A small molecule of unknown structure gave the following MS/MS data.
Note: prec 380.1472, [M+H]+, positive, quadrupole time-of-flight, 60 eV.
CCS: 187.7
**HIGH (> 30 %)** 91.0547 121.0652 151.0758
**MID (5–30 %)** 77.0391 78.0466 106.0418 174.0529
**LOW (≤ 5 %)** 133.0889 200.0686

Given [M+H]+, one obtains M = 380.1472 - 1.0073 = 379.1399 Da.
Formula: C20H20F3NO3, +1.0 ppm, RDBE 10 (one of 101 candidates at 10 ppm).
Fragments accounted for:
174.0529 C8H7F3N+, loss of C12H14O3
151.0758 C9H11O2+, loss of C11H10F3NO
121.0652 C8H9O+, loss of C12H12F3NO2; methoxybenzyl
106.0418 C7H6O+, loss of C13H15F3NO2
91.0547 C7H7+, loss of C13H14F3NO3; benzyl/tropylium
78.0466 C6H6+, loss of C14H15F3NO3
77.0391 C6H5+, loss of C14H16F3NO3; phenyl
Cleavage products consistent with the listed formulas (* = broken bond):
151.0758 *Cc1ccc(OC)cc1OC
Our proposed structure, COc1ccc(CC(=O)N2CCCc3cc(C(F)(F)F)ccc32)c(OC)c1, matches the formula C20H20F3NO3.
